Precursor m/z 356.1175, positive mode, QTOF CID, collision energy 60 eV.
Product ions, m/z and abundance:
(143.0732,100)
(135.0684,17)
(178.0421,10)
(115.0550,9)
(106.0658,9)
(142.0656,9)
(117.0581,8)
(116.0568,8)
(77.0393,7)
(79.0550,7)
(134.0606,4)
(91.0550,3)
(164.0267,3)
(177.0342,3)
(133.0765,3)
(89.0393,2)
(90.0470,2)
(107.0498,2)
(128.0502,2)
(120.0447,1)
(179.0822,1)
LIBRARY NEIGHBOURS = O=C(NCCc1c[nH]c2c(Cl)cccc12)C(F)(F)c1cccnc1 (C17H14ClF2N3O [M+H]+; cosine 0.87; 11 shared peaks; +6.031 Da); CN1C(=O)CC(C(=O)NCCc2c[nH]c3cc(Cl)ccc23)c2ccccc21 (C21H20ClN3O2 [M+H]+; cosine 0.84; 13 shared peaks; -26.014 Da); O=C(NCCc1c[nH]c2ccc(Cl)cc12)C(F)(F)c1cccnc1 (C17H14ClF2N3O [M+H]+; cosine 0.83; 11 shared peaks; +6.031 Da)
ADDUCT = [M+H]+
CANDIDATE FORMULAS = C19H18ClN3O2 (+4.1 ppm), C13H19F2NO8 (+6.6 ppm), C16H19ClF5N (-6.7 ppm); 85 CHNOPSFCl formulas within 10 ppm
FORMULA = C19H18ClN3O2
SMILES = O=C(NCCc1c[nH]c2c(Cl)cccc12)c1cc(C2CC2)[nH]c(=O)c1
